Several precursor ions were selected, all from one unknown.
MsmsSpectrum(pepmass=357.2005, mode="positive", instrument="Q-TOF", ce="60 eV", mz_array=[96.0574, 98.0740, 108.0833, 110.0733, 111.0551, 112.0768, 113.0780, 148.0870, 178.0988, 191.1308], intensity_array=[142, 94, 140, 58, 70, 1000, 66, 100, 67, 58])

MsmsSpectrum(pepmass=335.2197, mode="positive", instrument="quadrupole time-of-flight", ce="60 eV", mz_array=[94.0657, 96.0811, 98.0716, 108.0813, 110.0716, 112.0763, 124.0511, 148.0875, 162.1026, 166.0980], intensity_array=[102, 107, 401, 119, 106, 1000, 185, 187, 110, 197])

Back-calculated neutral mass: 334.2113 from 357.2005 as [M+Na]+; 334.2124 from 335.2197 as [M+H]+.
Molecular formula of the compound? C16H26N6O2. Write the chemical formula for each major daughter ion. from the [M+Na]+ precursor, 178.0988 C9H12N3O+, 148.0870 C8H10N3+, 112.0768 C6H10NO+, 111.0551 C5H7N2O+, 96.0574 C4H6N3+. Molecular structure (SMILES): CC(C)Cc1noc(CN2CCCC(O)(Cc3nncn3C)C2)n1. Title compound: 3-[(4-methyl-4H-1,2,4-triazol-3-yl)methyl]-1-{[3-(2-methylpropyl)-1,2,4-oxadiazol-5-yl]methyl}piperidin-3-ol.
